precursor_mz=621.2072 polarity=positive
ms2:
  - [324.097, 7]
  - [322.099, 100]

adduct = [2M+Na]+
neutral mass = 299.1092
formula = C16H17N3OS
precursor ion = C32H34N6NaO2S2+
fragments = 322.099 C16H17N3NaOS+
instrument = Bruker timsTOF Pro 2
collision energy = 20 eV
ccs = 250.6
